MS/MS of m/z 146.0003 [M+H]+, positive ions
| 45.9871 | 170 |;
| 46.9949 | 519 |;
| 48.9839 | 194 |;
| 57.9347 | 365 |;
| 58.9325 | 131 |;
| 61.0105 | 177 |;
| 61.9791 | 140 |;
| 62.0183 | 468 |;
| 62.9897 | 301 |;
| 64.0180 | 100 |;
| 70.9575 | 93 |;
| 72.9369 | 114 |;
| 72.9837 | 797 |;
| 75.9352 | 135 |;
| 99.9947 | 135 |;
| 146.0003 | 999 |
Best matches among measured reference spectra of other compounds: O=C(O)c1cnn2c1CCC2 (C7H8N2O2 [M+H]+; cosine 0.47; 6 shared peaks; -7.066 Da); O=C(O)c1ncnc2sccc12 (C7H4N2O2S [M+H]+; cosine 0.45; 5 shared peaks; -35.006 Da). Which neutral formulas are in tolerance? C5H4ClNO2 (-0.2 ppm), C4H4NO3P (+1.0 ppm). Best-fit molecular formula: C5H4ClNO2. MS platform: Orbitrap ID-X. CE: NCE 60.
